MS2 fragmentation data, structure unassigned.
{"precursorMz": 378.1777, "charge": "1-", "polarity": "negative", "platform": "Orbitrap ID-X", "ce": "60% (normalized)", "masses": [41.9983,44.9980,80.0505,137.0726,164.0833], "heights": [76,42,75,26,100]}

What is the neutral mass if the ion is [M+HCOO]-? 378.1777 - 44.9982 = 333.1795 Da.
Exam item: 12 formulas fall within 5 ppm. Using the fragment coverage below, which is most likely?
C11H24ClN9O +0.8 ppm, 100%
C14H25F2N5S -1.1 ppm, 100%
C16H23N5O3 -1.8 ppm, 100%
Parsimony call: C16H23N5O3 (-1.8 ppm, RDBE 8) beats C11H24ClN9O, which covers the fragments equally but needs more heteroatom kinds.
Product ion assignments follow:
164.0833 C8H10N3O-, loss of C9H14N2O4
137.0726 C7H9N2O-, loss of C10H15N3O4
80.0505 C5H6N-, loss of C12H18N4O5
41.9983 CNO-, loss of C16H24N4O4; cyanate
Annotation: CC1=NNC(=O)C1CCNC(=O)c1nn(C)c2c1CC(C)OC2C, C16H23N5O3
Closely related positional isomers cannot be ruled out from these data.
